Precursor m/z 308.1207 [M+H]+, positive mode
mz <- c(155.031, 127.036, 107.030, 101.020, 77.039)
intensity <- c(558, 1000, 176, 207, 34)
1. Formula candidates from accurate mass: C15H15F2N3O2 (+0.6 ppm), C10H13N9O3 (-2.3 ppm), C9H21Cl2F2N5 (-2.6 ppm), C10H18FN5O3S (+6.5 ppm); 40 CHNOPSFCl formulas within 10 ppm
2. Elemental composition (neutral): C15H15F2N3O2
3. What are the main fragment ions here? 155.031 C8H5F2O+, 127.036 C7H5F2+
4. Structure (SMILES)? Cc1noc(C2CCN(C(=O)c3cc(C)c(F)cc3F)C2)n1
5. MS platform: Bruker timsTOF Pro 2
6. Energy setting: 60 eV
7. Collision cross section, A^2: 166.8
